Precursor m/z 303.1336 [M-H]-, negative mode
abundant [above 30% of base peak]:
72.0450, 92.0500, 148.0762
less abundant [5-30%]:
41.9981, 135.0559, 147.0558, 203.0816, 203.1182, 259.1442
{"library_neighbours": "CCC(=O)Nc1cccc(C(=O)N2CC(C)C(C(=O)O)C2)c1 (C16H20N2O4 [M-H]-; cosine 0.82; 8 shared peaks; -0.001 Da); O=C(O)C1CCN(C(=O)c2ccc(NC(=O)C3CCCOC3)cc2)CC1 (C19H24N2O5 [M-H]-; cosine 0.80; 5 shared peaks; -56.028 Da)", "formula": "C16H20N2O4", "precursor_ion": "C16H19N2O4-", "fragments": "203.1182 C12H15N2O-, 203.0816 C11H11N2O2-, 148.0762 C9H10NO-, 147.0558 C8H7N2O-, 135.0559 C7H7N2O-, 92.0500 C6H6N-, 72.0450 C3H6NO-, 41.9981 CNO-", "diagnostic_ions": "41.9981 = cyanate", "groups": "carboxylic acid; amide; benzene ring; piperidine", "smiles": "CCC(=O)Nc1cccc(C(=O)N2CCCC(C(=O)O)C2)c1", "instrument": "Orbitrap ID-X", "collision_energy": "NCE 60%"}
